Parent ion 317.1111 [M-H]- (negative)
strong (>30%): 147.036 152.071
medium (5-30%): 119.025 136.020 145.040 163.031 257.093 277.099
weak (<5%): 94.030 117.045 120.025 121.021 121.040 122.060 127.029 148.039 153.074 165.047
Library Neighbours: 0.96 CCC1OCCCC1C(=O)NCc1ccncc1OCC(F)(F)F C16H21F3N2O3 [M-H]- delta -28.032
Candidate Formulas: C12H22N4O2S2 (-0.1 ppm), C14H17F3N2O3 (-2.4 ppm), C12H25ClFO4P (+6.5 ppm); 55 CHNOPSFCl formulas within 10 ppm
Formula: C14H17F3N2O3
Fragments: 277.099 C14H14FN2O3-; 257.093 C14H13N2O3-; 165.047 C8H6FN2O-; 163.031 C8H4FN2O-; 145.040 C8H5N2O-; 119.025 C6H3N2O-
Rdbe: 6
Groups: amide; pyridine; trifluoromethyl
Smiles: O=C(NCc1ccncc1OCC(F)(F)F)C1CCCOC1
Name: N-{[3-(2,2,2-trifluoroethoxy)pyridin-4-yl]methyl}oxane-3-carboxamide
Instrument: Bruker timsTOF Pro 2
Collision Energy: stepped 20/40/60 eV
Ccs: 179.8
